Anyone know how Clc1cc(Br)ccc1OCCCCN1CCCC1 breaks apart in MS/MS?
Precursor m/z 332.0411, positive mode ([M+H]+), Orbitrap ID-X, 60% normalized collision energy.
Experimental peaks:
strong (>30%): 84.0803
medium (5-30%): 112.0069 218.9206 55.0539
weak (<5%): 167.0255 182.0491 190.9255 140.0019 72.0803 126.1272 70.0646
